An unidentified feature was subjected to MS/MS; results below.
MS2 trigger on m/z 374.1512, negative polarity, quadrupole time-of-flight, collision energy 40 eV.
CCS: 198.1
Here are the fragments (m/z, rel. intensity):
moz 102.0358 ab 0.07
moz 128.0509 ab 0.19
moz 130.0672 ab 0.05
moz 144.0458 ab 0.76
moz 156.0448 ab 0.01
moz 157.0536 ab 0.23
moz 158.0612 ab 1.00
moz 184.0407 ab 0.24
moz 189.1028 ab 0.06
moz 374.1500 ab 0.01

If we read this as [M-H]-, the neutral should be 374.1512 + 1.0073 = 375.1585 Da.
Filtering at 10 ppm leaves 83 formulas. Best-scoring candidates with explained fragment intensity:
C22H21N3O3 +0.5 ppm, 100%
C15H21N9OS -1.3 ppm, 100%
C19H22FN3O4 -2.6 ppm, 100%
C17H22ClN7O +2.8 ppm, 100%
C16H22N7O2P +3.2 ppm, 100%
Fragment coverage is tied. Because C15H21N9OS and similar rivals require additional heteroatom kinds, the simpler C22H21N3O3 is chosen (+0.5 ppm; RDBE 14).
Reading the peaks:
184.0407 C11H6NO2-, loss of C11H14N2O
158.0612 C10H8NO-, loss of C12H12N2O2
157.0536 C10H7NO-, loss of C12H13N2O2
144.0458 C9H6NO-, loss of C13H14N2O2
128.0509 C9H6N-, loss of C13H14N2O3
Product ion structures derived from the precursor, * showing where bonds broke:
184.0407 *C(=O)Cn1ccc(=O)c2ccccc21
158.0612 *Cn1ccc(=O)c2ccccc21
157.0536 *Cn1ccc(=O)c2ccccc21
144.0458 *n1ccc(=O)c2ccccc21
Best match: O=C1CCCN1Cc1cccc(NC(=O)Cn2ccc(=O)c3ccccc32)c1 [C22H21N3O3]
Heads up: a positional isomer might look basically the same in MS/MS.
